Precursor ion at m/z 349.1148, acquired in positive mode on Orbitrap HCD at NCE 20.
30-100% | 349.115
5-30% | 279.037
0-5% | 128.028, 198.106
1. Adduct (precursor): [M+H]+
2. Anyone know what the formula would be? C16H20N4OS2
3. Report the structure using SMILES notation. CC(C)CCSc1nnc(Cn2c(=O)sc3ccccc32)n1C
